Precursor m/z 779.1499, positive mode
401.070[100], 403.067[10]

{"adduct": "[2M+Na]+", "neutral_mass": "378.0805", "formula": "C18H19ClN2O3S", "instrument": "Bruker timsTOF Pro 2", "collision_energy": "stepped 20/40/60 eV", "ccs": "255.8"}
